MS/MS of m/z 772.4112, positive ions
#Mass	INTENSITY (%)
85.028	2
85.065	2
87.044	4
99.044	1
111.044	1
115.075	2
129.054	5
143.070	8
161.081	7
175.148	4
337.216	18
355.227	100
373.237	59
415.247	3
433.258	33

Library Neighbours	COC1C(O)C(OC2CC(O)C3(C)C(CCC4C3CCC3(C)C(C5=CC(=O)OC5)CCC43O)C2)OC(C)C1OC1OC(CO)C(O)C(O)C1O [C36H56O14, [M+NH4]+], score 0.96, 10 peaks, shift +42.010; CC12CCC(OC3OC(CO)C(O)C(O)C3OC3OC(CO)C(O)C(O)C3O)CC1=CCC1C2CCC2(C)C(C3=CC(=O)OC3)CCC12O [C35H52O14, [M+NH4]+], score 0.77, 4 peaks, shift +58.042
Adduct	[M+NH4]+
Neutral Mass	754.3776
Formula	C38H58O15
Rdbe	10
Class	Lipids and lipid-like molecules > Steroids and steroid derivatives > Steroid lactones
Groups	ester; lactone; alcohol; methoxy; steroid-type tetracycle
Smiles	COC1C(O)C(C)OC(OC2C(CO)OC(OC3CC4CCC5C(CCC6(C)C(C7=CC(=O)OC7)CCC56O)C4(C)C(OC(C)=O)C3)C(O)C2O)C1O
Instrument	Orbitrap ID-X
Collision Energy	20% (normalized)
